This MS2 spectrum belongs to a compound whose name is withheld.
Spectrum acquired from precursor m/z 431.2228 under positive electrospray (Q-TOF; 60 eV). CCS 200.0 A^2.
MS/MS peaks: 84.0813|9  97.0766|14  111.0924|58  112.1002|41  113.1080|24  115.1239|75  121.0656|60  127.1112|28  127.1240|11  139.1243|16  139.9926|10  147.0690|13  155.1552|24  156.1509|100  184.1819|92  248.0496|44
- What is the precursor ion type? [M+H]+
- So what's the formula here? C21H30N6O2S
- Substructures: methoxy, tertiary amine, urea, benzene ring, piperazine, pyrrolidine
- Structure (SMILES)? CCN1CCN(C2CCN(C(=O)Nc3nnc(Cc4cccc(OC)c4)s3)C2)CC1
